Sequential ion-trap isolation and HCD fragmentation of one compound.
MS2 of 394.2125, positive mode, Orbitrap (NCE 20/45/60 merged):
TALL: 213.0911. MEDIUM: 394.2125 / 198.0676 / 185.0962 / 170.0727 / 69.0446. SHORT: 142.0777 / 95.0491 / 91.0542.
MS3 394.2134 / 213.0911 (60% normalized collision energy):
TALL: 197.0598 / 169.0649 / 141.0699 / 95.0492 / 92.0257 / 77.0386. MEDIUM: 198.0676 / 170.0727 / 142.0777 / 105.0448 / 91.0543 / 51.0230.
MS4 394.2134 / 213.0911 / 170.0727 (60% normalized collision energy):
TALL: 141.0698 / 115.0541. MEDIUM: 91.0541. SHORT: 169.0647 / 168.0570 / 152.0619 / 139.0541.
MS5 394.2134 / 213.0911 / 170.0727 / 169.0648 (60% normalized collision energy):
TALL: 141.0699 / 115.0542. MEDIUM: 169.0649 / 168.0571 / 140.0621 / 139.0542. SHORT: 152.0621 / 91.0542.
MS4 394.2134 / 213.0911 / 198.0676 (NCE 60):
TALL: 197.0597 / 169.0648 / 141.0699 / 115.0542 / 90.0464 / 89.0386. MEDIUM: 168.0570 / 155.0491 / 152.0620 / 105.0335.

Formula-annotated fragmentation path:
C23H28N3O3+, minus C9H15N3O gives C14H13O2+, minus C2H3O gives C12H10O+, minus H gives C12H9O+
C23H28N3O3+, minus C9H15N3O gives C14H13O2+, minus CH3 gives C13H10O2+
Adduct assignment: [M+H]+
Formula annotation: C23H27N3O3
Structure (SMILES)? O(C)c1ccccc1Oc1ccc(CNC2CC(Cn3ccnc3)CC2O)cc1
